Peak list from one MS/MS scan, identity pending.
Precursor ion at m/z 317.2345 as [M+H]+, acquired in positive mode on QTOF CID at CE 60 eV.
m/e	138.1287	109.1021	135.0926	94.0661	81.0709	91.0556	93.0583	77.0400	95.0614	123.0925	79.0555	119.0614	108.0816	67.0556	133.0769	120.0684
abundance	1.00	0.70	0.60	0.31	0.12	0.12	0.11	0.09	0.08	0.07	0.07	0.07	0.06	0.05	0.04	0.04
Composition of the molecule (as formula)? C18H28N4O
Structural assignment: c1(C2CC2)cc(CNC(=O)C2NCCC3CCCCC32)n(C)n1
